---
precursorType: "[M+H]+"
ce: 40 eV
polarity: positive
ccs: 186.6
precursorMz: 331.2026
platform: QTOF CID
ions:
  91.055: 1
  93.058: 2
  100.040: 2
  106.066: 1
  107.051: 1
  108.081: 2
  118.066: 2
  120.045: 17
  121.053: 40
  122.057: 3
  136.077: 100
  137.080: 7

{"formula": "C19H26N2O3", "smiles": "N(C(=O)C1CC(=O)N(c2ccccc2OC)C1)C1CCC(C)CC1", "name": "1-(2-methoxyphenyl)-N-(4-methylcyclohexyl)-5-oxopyrrolidine-3-carboxamide"}
